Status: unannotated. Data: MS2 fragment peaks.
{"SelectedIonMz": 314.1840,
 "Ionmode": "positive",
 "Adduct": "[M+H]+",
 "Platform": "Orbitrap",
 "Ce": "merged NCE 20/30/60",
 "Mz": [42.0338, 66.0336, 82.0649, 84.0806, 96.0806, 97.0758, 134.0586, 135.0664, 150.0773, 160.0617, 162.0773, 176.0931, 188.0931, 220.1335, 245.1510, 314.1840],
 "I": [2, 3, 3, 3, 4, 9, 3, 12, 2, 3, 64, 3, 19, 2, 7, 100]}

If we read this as [M+H]+, the neutral should be 314.1840 - 1.0073 = 313.1767 Da.
Formula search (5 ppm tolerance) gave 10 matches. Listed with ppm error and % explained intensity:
C14H19N9 +1.2 ppm, 98%
C11H20FN9O -2.4 ppm, 83%
C13H23F4N3O -3.2 ppm, 36%
Fragment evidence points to C14H19N9; deviation +1.2 ppm, 10 rings plus double bonds.
Product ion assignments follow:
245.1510 C12H17N6+, loss of C2H3N3
188.0931 C9H10N5+, loss of C5H10N4
162.0773 C7H8N5+, loss of C7H12N4
135.0664 C6H7N4+, loss of C8H13N5
97.0758 C5H9N2+, loss of C9H11N7
96.0806 C6H10N+, loss of C8H10N8
82.0649 C5H8N+, loss of C9H12N8
Parts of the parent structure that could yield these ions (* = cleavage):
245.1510 *CCN(C)C1CN(c2ccc3nnc(C)n3n2)C1
188.0931 *C1CN(c2ccc3nnc(C)n3n2)C1
135.0664 *c1ccc2nnc(C)n2n1
97.0758 *CN(C)C1CN(*)C1
Result: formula C14H19N9, SMILES Cc1nnc2ccc(N3CC(N(C)CCn4ccnn4)C3)nn12
